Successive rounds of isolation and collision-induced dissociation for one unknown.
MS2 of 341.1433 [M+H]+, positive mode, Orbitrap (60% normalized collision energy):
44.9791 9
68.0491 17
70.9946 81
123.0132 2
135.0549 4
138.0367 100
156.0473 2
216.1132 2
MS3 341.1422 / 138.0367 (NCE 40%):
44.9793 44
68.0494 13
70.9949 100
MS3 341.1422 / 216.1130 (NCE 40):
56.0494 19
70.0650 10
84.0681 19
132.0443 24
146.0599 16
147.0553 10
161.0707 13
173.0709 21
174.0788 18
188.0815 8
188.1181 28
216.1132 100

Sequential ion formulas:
C18H21N4OS+, minus C11H13N3O gives C7H8NS+
C18H21N4OS+, minus C6H7NS gives C12H14N3O+
Formula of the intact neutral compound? C18H20N4OS
Please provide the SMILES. c1ccc2oc(N3CCN(Cc4csc(C5CC5)n4)CC3)nc2c1
